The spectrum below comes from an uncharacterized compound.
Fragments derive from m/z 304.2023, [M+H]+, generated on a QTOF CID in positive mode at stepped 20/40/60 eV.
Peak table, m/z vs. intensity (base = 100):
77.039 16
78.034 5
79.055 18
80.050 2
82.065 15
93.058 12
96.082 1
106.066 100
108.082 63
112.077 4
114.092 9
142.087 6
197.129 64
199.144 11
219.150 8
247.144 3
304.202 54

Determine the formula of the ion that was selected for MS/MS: C17H26N3O2+. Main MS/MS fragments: 199.144 C10H19N2O2+, 197.129 C10H17N2O2+, 108.082 C7H10N+, 106.066 C7H8N+, 93.058 C6H7N+, 82.065 C5H8N+, 79.055 C6H7+, 77.039 C6H5+. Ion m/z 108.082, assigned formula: C7H10N+. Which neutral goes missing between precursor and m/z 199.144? C7H7N. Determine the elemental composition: C17H25N3O2. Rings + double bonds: 7. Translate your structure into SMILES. Cc1ncccc1CN1CCC(C(O)C(=O)NC2CC2)CC1. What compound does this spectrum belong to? N-cyclopropyl-2-hydroxy-2-{1-[(2-methylpyridin-3-yl)methyl]piperidin-4-yl}acetamide.
